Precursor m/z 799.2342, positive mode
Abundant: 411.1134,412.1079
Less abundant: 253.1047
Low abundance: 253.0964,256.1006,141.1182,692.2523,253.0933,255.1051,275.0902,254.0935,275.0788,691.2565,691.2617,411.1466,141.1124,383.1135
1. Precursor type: [2M+Na]+
2. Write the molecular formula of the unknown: C18H20N4O4S
3. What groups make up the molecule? tertiary amine; sulfonamide; benzene ring; piperazine; furan
4. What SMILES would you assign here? Cc1ccc(S(=O)(=O)N2CCN(Cc3nc(-c4ccco4)no3)CC2)cc1
5. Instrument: Bruker timsTOF Pro 2
6. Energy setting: 20/40/60 eV combined
